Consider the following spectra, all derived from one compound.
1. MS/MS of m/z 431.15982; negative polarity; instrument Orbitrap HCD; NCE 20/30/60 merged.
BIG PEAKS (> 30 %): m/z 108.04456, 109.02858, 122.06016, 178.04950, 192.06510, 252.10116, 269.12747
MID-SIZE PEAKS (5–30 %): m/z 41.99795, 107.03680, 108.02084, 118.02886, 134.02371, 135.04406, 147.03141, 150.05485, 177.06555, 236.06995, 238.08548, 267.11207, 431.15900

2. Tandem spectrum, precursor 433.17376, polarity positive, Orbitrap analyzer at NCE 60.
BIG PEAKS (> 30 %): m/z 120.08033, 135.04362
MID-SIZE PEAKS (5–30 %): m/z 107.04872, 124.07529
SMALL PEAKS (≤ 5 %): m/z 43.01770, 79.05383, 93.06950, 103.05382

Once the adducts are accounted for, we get 432.1671 from 431.15982 as [M-H]-; 432.1665 from 433.17376 as [M+H]+.
Formula	C25H24N2O5
Fragments	from the [M-H]- precursor, 269.12747 C16H17N2O2-; 252.10116 C16H14NO2-; 192.06510 C10H10NO3-; 122.06016 C7H8NO-; 109.02858 C6H5O2-
Smiles	COc1cccc(NC(=O)C(Cc2ccccc2)NC(=O)C2COc3ccccc3O2)c1
Name	EiM08-08788
